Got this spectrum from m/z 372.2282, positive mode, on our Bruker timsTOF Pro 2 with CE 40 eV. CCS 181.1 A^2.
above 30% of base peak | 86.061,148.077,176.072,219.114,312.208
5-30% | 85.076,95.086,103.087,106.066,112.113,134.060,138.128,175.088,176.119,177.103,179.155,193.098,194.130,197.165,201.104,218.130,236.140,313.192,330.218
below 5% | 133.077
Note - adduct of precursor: [M+H]+. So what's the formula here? C21H29N3O3. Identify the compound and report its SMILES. CC(=O)Nc1cccc(CC(=O)N2CCN(C(C)=O)C3(CCCCC3)C2)c1. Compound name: N-[3-(2-{1-acetyl-1,4-diazaspiro[5.5]undecan-4-yl}-2-oxoethyl)phenyl]acetamide.
